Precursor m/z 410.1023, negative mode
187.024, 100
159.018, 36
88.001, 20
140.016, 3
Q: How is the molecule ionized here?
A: [M-H]-
Q: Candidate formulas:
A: C18H17ClF3N5O (+5.4 ppm), C15H23F6NOS2 (-7.2 ppm), C23H22FNOS2 (-7.6 ppm); 191 CHNOPSFCl formulas within 10 ppm
Q: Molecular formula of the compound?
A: C18H17ClF3N5O
Q: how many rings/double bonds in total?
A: 11
Q: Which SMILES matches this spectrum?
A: c12ccc(NCC3(c4cccc(Cl)c4)CCOCC3)nn1c(C(F)(F)F)nn2
Q: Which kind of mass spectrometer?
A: Bruker timsTOF Pro 2
Q: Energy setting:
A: 60 eV
Q: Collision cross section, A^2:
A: 195.2
